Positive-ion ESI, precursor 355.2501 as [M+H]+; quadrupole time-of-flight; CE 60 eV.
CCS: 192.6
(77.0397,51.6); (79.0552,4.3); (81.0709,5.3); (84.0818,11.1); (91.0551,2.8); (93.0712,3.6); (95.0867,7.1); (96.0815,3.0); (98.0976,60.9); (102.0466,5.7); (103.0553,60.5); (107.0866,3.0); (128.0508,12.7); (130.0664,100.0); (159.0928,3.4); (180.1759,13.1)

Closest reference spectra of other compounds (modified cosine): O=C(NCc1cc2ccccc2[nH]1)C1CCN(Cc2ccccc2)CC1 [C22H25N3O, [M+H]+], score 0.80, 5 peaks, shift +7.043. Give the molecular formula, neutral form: C21H30N4O. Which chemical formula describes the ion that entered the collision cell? C21H31N4O+. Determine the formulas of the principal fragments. 180.1759 C12H22N+, 98.0976 C6H12N+, 95.0867 C7H11+, 84.0818 C5H10N+, 77.0397 C6H5+. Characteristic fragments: 84.0818 = tetrahydropyridinium (piperidine type); 77.0397 = phenyl. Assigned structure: CC1CCC(O)C(C2CCCCN2Cc2cn(-c3ccccc3)nn2)C1.
